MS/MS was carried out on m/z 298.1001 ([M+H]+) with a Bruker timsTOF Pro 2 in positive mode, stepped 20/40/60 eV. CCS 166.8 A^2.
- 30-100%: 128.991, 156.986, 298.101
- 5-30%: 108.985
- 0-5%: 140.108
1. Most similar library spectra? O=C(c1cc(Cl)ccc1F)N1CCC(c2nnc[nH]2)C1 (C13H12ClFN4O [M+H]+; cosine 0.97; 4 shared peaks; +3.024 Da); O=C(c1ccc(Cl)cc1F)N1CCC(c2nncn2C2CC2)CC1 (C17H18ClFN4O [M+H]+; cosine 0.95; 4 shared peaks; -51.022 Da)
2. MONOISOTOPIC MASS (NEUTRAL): 297.0932
3. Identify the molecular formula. C15H17ClFNO2
4. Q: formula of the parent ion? C15H18ClFNO2+
5. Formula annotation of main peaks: 156.986 C7H3ClFO+; 128.991 C6H3ClF+
6. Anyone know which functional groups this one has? amide, alcohol, benzene ring, piperidine, aryl fluoride, aryl chloride
7. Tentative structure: O=C(c1cc(Cl)ccc1F)N1CCC(C2(O)CC2)CC1
